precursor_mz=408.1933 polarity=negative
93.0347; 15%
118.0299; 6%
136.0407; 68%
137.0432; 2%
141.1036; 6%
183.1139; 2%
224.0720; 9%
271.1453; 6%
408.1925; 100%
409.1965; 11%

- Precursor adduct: [M-H]-
- Empirical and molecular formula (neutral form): C23H27N3O4
- Give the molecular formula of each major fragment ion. 271.1453 C16H19N2O2-; 224.0720 C14H10NO2-; 136.0407 C7H6NO2-; 118.0299 C7H4NO-; 93.0347 C6H5O-
- Connectivity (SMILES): NC(=O)CC1CCCN(C(=O)CC(NC(=O)c2ccc(O)cc2)c2ccccc2)C1
- Instrument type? Bruker timsTOF Pro 2
- CE: 20/40/60 eV combined
- CCS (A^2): 196.2
